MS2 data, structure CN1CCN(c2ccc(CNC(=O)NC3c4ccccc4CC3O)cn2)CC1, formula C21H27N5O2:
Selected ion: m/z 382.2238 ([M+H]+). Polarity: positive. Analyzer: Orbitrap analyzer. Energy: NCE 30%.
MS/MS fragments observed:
121.0760 ... 9 C7H9N2+ / 176.0819 ... 19 C9H10N3O+ / 178.1339 ... 27 C10H16N3+ / 190.1338 ... 100 C11H16N3+ / 233.1398 ... 8 C12H17N4O+
